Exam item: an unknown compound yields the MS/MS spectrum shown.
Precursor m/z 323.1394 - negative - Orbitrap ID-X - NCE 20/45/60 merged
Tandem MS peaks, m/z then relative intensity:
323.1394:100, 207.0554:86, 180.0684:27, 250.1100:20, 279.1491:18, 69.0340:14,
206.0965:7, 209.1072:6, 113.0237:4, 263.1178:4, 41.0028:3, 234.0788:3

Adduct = [M-H]-
Formula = C19H20N2O3
Smiles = CCn1c2ccccc2c2cc(NC(=O)CCCC(=O)O)ccc21
